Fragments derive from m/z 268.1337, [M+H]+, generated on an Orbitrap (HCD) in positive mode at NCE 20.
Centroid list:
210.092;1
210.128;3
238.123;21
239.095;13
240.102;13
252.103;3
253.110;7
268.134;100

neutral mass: 267.1259
precursor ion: C17H18NO2+
fragments: 253.110 C16H15NO2+; 240.102 C15H14NO2+; 239.095 C15H13NO2+; 238.123 C16H16NO+
neutral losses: CH3 (a methyl radical) to 253.110, C2H4 (ethylene) to 240.102, CH2O (formaldehyde) to 238.123
formula: C17H17NO2
rdbe: 10
groups: aniline nitrogen, benzene ring
name: HLY78
smiles: CCc1cccc2c1N(C)Cc1cc3c(cc1-2)OCO3
